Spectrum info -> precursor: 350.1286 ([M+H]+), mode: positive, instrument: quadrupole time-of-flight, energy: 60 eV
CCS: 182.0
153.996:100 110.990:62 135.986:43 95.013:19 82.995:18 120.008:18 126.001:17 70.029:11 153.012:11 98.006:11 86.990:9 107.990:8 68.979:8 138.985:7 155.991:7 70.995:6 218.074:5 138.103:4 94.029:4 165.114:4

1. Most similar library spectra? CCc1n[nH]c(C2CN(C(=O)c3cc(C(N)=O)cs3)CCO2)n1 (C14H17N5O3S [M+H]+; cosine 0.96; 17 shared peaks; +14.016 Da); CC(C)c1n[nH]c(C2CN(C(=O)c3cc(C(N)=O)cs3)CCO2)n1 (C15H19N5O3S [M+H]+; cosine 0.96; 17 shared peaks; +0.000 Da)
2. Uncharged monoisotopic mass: 349.1209
3. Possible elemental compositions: C15H19N5O3S (+1.3 ppm), C12H20FN5O4S (-1.9 ppm), C18H15F4N3 (+3.2 ppm), C11H18F2N7O2P (-4.1 ppm), C11H21F2NO9 (+8.3 ppm); 79 CHNOPSFCl formulas within 10 ppm
4. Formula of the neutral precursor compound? C15H19N5O3S
5. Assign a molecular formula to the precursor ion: C15H20N5O3S+
6. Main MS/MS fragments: 153.996 C6H4NO2S+; 135.986 C6H2NOS+; 110.990 C5H3OS+; 95.013 C5H3O2+; 82.995 C4H3S+
7. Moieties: amide; morpholine; thiophene
8. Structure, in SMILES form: n1[nH]c(C2CN(C(=O)c3cc(C(N)=O)cs3)CCO2)nc1CCC
